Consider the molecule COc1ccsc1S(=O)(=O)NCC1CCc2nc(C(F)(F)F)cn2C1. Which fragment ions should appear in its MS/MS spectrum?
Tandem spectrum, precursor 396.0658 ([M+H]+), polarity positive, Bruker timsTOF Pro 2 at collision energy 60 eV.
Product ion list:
abundant (over 30%) | 85.0109 [C4H5S+],101.0060 [C4H5OS+],163.0485 [C6H6F3N2+],189.0640 [C8H8F3N2+]
less abundant (5 to 30%) | 85.9820,129.0008 [C5H5O2S+],130.0338,143.0416 [C6H5F2N2+],149.0326 [C5H4F3N2+],150.0404,168.0501,169.0579,175.0482 [C7H6F3N2+],176.9678 [C5H5O3S2+],183.0735,203.0797 [C9H10F3N2+]
CCS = 179.8
